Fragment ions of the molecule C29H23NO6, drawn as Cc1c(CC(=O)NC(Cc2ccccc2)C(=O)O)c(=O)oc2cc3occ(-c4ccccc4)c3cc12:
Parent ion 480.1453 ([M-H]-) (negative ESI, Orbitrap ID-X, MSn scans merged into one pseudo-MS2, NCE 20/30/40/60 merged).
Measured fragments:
164.0707 (100, C9H10NO2-), 147.0445 (96, C9H7O2-), 82.0294 (77, C4H4NO-), 289.0854 (72, C19H13O3-), 200.0704 (48), 117.0342 (42), 247.0750 (37, C17H11O2-), 72.0087 (27, C2H2NO2-), 118.0657 (26, C8H8N-), 436.1531 (19, C28H22NO4-), 261.0907 (15, C18H13O2-), 103.0550 (13, C8H7-), 116.0502 (10, C8H6N-), 190.0495 (10, C10H8NO3-), 41.0030 (8, C2HO-), 41.9982 (7, CNO-)
